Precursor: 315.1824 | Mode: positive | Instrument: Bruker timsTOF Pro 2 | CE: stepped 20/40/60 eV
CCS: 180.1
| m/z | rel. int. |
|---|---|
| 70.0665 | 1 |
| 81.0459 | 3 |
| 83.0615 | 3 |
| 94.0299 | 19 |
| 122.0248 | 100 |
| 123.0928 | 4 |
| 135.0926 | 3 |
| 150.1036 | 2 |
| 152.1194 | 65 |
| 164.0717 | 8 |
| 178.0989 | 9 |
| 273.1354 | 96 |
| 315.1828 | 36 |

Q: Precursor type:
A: [M+H]+
Q: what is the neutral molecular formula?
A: C17H22N4O2
Q: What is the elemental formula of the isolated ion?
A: C17H23N4O2+
Q: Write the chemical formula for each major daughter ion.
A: 273.1354 C14H17N4O2+; 178.0989 C9H12N3O+; 164.0717 C9H10NO2+; 152.1194 C8H14N3+; 135.0926 C8H11N2+; 123.0928 C7H11N2+; 122.0248 C6H4NO2+; 94.0299 C5H4NO+
Q: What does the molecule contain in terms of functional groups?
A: amide; pyridine; piperidine; pyrazole
Q: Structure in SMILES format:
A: CC(C)Oc1ccc(C(=O)N2CCCC(c3ccn[nH]3)C2)cn1
